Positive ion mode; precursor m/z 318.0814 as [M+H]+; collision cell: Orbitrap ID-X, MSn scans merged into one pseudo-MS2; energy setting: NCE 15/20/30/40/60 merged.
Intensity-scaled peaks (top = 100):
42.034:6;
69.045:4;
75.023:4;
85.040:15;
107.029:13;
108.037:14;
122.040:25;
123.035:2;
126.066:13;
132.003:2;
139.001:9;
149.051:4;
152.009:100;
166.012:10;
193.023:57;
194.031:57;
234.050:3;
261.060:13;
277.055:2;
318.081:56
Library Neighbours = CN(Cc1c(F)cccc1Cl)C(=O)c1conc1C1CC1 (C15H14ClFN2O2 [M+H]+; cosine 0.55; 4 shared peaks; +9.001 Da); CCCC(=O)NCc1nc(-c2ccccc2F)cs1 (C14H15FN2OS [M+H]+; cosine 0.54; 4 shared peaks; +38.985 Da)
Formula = C14H12FN5OS
Fragments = 194.031 C9H7FN2S+, 193.023 C9H6FN2S+, 85.040 C3H5N2O+
Smiles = CC(=NNc1nc(-c2ccc(F)cc2)cs1)c1nonc1C
